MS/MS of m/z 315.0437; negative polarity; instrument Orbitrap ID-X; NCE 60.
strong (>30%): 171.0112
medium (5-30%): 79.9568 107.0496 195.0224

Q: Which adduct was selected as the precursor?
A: [M-H]-
Q: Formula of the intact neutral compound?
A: C15H12N2O4S
Q: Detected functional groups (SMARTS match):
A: sulfonamide, benzene ring
Q: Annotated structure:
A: Cc1ccc(S(=O)(=O)Nc2nc3ccccc3c(=O)o2)cc1
